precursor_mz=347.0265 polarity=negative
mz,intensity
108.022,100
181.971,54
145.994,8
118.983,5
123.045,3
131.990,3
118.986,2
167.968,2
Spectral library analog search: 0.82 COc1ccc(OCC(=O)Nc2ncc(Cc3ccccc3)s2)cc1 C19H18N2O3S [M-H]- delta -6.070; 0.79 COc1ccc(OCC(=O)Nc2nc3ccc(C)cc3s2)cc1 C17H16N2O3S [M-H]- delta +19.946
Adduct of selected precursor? [M-H]-
Formulas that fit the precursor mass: C16H13ClN2O3S (+0.7 ppm), C12H3F3N8O2 (+1.9 ppm), C17H6ClFN6 (+3.2 ppm), C15H10F2N4S2 (+6.6 ppm); 133 CHNOPSFCl formulas within 10 ppm
Anyone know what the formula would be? C16H13ClN2O3S
MS2 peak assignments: 181.971 C7H3ClN2S-, 145.994 C7H2N2S-, 123.045 C7H7O2-
Compound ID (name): N-(6-chloro-1,3-benzothiazol-2-yl)-2-(2-methoxyphenoxy)acetamide
Connectivity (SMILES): COc1ccccc1OCC(=O)Nc1nc2ccc(Cl)cc2s1
Instrument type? Bruker timsTOF Pro 2
Energy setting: 60 eV
CCS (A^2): 181.4
